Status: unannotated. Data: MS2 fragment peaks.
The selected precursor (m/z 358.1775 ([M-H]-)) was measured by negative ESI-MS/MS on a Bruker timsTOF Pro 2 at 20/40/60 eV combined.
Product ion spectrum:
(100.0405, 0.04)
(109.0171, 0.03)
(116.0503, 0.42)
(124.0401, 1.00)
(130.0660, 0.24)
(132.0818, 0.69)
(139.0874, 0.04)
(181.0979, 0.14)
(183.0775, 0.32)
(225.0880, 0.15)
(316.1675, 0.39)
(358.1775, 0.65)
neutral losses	C2H2O (ketene) to 316.1675
formula	C19H25N3O4
smiles	CC(=O)N1CC(O)CC1C(=O)NC(C)C(=O)N1c2ccccc2CC1C
